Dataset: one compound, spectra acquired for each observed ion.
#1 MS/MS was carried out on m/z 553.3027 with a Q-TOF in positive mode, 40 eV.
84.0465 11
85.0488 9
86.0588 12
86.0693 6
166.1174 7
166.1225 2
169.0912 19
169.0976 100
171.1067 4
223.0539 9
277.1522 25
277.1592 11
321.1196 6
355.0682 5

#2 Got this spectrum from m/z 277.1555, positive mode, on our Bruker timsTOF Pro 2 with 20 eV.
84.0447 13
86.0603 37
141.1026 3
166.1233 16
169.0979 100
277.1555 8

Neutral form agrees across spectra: 276.1477 from 553.3027 as [2M+H]+; 276.1482 from 277.1555 as [M+H]+.
- Formula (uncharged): C15H20N2O3
- Assign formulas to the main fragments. from the [M+H]+ precursor, 169.0979 C8H13N2O2+, 166.1233 C10H16NO+, 141.1026 C7H13N2O+, 86.0603 C4H8NO+, 84.0447 C4H6NO+
- Structure, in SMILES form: Cc1ccccc1OCC(C)NC(=O)C1CCC(=O)N1
- Identify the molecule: N-[1-(2-methylphenoxy)propan-2-yl]-5-oxopyrrolidine-2-carboxamide
